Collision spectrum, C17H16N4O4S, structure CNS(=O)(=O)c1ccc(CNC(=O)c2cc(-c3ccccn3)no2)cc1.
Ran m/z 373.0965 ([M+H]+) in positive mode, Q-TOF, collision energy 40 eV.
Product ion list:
STRONG [over 30%] at m/z 120.0814.
MEDIUM [5 to 30%] at m/z 172.0515 78.0342 278.0928 145.0402 180.0812 173.0351 107.0495 106.0290 294.0878 146.0603 117.0451 105.0452 207.0922 79.0541 77.0388.
WEAK [up to 5%] at m/z 89.0385 91.0546 147.0561 122.0605.
CCS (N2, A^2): 176.0
